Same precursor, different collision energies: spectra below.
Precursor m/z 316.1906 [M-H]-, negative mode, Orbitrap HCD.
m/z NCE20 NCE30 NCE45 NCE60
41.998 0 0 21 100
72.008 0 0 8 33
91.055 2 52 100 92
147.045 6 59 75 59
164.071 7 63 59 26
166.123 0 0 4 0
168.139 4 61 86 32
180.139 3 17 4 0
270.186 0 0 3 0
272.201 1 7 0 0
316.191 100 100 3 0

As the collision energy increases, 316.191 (C19H26NO3-) gives way to 41.998 (CNO-) as the dominant ion.
Fragments: 180.139 C11H18NO-, 168.139 C10H18NO-, 164.071 C9H10NO2-, 147.045 C9H7O2-, 91.055 C7H7-, 72.008 C2H2NO2-, 41.998 CNO-
Formula: C19H27NO3
Class: Organic acids and derivatives > Carboxylic acids and derivatives > Amino acids, peptides, and analogues
Smiles: CC(C)C1CCC(C(=O)NC(Cc2ccccc2)C(=O)O)CC1
Name: nateglinide
